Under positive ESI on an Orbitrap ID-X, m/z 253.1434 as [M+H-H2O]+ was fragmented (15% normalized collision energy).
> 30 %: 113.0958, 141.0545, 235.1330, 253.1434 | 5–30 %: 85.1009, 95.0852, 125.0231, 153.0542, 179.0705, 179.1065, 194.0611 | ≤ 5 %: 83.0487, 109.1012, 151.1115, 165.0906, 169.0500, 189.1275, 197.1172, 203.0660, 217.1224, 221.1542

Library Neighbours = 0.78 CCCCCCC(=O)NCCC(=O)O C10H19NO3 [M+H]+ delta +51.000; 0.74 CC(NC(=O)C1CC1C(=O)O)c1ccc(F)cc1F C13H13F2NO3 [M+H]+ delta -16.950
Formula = C14H22O5
Class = Pyranones and derivatives
Groups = alcohol
Smiles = Cc1c(O)cc(CC(O)C(C)C(O)C(C)C)oc1=O
